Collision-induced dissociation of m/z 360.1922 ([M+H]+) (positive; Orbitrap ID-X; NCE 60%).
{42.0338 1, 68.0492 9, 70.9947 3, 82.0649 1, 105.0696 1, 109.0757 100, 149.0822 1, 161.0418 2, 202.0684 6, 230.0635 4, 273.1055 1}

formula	C19H25N3O4
fragments	109.0757 C6H9N2+; 68.0492 C4H6N+
smiles	COc1cc2c(cc1OC)C(CC(=O)O)N(Cc1cn(C)nc1C)CC2
name	2-{2-[(1,3-dimethyl-1H-pyrazol-4-yl)methyl]-6,7-dimethoxy-1,2,3,4-tetrahydroisoquinolin-1-yl}acetic acid
